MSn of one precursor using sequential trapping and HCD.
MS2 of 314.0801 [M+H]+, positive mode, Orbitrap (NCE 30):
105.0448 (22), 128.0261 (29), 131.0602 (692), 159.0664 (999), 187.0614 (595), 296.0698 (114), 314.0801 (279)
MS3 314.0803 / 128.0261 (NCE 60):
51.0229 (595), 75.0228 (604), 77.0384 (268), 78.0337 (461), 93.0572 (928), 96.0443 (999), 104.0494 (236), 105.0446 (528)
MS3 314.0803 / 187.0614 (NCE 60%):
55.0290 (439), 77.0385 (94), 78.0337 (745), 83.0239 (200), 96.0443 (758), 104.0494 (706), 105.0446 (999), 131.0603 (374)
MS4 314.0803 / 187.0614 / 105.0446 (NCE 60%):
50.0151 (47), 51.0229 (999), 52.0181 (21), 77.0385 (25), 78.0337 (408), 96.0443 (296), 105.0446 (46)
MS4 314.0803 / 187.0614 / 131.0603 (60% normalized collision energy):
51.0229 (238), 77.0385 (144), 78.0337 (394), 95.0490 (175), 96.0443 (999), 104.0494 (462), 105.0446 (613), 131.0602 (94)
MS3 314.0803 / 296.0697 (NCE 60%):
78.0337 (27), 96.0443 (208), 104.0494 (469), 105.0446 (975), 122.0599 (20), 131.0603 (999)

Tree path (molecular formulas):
C15H13ClN5O+, minus C9H6N4O gives C6H7ClN+
C15H13ClN5O+, minus C6H6ClN gives C9H7N4O+, minus CN2O gives C8H7N2+
C15H13ClN5O+, minus H2O gives C15H11ClN5+
Question: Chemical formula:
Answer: C15H12ClN5O
Question: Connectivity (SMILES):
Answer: O=C(Cc1nc(-c2ccccn2)n[nH]1)Nc1ccc(Cl)cc1
